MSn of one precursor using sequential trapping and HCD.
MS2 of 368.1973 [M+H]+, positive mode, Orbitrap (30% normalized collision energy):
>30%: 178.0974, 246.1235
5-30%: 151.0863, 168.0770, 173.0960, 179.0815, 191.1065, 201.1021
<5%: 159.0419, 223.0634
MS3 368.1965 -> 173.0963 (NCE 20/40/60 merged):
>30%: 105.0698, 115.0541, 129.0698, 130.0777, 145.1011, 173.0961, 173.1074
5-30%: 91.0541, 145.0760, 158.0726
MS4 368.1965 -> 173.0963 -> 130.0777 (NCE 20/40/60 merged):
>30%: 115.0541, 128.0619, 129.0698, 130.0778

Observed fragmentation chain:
C21H26N3O3+ -(C9H13N3O2)-> C12H13O+ -(C2H3O)-> C10H10+
- Formula: C21H25N3O3
- Which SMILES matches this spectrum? Cc1ccc(OCCCC(=O)N2CCCc3ccc(C(N)=O)nc32)cc1C
